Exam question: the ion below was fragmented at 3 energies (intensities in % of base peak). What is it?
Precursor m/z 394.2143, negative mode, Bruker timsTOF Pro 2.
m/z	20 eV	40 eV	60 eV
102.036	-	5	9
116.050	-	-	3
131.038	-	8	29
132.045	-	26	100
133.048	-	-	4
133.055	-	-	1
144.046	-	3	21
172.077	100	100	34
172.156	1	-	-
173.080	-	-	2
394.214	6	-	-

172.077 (C11H10NO-) dominates at low energy and 132.045 (C8H6NO-) at high energy.
- In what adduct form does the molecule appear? [M-H]-
- Interpreted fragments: 172.077 C11H10NO-; 144.046 C9H6NO-; 132.045 C8H6NO-; 131.038 C8H5NO-
- Formula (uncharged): C23H29N3O3
- Structure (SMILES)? CC1CCN(C(=O)CNC(=O)C2c3ccccc3C(=O)N2C2CC2)CC12CCC2
